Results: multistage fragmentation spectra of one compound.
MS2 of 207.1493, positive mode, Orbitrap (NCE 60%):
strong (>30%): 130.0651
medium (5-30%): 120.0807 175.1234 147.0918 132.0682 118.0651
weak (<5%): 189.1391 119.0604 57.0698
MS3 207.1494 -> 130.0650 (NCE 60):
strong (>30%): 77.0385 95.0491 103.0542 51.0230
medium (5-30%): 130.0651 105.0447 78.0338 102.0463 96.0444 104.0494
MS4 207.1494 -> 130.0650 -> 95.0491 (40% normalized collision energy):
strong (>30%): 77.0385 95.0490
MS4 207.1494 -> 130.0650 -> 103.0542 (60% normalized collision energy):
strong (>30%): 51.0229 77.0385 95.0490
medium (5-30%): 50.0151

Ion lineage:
C12H19N2O+ -(C3H11NO)-> C9H8N+ -(CHN)-> C8H7+
1. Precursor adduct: [M+H]+
2. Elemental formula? C12H18N2O
3. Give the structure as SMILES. CCCCc1ccc(N=CNO)c(C)c1
